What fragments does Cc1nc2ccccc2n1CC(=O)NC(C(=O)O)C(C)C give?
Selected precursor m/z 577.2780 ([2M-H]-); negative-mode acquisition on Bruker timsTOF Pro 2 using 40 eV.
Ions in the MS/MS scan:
mz 116.071 intensity 19 = C5H10NO2-
mz 131.062 intensity 3 = C8H7N2-
mz 145.077 intensity 16 = C9H9N2-
mz 171.056 intensity 3 = C10H7N2O-
mz 244.145 intensity 10 = C14H18N3O-
mz 288.136 intensity 100 = C15H18N3O3-
